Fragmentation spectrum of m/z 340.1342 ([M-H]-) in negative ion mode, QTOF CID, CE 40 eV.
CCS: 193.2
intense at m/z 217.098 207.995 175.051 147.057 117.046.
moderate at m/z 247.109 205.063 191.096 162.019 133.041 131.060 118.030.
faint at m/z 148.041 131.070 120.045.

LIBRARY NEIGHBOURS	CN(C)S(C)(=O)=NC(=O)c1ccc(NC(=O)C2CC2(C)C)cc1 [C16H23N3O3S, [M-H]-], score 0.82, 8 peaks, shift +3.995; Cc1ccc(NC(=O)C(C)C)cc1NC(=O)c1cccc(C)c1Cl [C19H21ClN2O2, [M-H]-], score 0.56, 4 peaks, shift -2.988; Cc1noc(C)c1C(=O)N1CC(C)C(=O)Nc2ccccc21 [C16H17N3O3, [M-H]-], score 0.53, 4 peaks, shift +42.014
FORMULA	C15H23N3O4S
SMILES	CC(C)OCC(=O)Nc1ccc(C(=O)N=S(C)(=O)N(C)C)cc1
